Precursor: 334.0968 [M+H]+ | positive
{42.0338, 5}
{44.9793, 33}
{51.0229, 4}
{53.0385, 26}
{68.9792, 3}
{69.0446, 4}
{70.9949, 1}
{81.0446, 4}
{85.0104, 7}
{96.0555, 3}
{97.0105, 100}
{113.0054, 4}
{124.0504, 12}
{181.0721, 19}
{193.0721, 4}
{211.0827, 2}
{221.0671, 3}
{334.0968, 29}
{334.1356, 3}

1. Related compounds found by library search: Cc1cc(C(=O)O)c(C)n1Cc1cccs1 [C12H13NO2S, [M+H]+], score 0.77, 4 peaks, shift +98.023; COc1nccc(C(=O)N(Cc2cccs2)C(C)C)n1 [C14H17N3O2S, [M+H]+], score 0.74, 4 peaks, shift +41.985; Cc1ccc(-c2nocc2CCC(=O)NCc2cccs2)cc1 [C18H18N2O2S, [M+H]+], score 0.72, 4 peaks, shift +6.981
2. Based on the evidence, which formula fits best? C14H15N5O3S
3. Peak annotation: 193.0721 C8H9N4O2+; 181.0721 C7H9N4O2+; 97.0105 C5H5S+; 85.0104 C4H5S+; 42.0338 C2H4N+
4. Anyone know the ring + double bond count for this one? 10
5. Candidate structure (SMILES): Cn1c(=O)c2c(ncn2CC(=O)NCc2ccsc2)n(C)c1=O
6. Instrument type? Orbitrap ID-X, MSn scans merged into one pseudo-MS2
7. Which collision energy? merged NCE 20/30/40/60
